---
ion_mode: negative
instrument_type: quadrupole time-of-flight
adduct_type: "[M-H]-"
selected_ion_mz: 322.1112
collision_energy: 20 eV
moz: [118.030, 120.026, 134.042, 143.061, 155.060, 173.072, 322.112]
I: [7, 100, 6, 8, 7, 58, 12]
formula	C17H14FN5O
groups	alcohol, aniline nitrogen, nitrile, benzene ring, aryl fluoride
smiles	N#Cc1ccc(F)cc1CNc1ccc(-n2cc(CO)nn2)cc1
